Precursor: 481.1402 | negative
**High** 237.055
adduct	[M-H]-
formula	C28H22N2O6
fragments	237.055 C15H9O3-
rdbe	19
class	Phenylpropanoids and polyketides > Neoflavonoids > Neoflavones
smiles	O=C(COc1ccc2c(-c3ccccc3)cc(=O)oc2c1)NC(Cc1c[nH]c2ccccc12)C(=O)O
instrument	Orbitrap ID-X
collision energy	30% (normalized)
